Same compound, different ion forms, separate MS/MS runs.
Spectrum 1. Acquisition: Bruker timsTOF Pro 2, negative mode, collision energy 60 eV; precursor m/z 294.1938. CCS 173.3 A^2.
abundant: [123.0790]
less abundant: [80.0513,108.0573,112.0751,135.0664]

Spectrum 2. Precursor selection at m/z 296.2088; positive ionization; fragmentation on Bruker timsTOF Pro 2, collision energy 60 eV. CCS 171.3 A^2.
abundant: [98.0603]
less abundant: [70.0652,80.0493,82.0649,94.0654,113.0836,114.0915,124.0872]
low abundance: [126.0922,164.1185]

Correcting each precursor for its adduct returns 295.2011 from 294.1938 as [M-H]-; 295.2015 from 296.2088 as [M+H]+.
1. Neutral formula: C14H25N5O2
2. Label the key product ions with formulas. from the [M-H]- precursor, 135.0664 C6H7N4-; 112.0751 C6H10NO-; 108.0573 C5H6N3-; 80.0513 C5H6N-
3. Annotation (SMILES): CNC(=O)C1(COC)CCCN1Cc1n[nH]c(C(C)C)n1
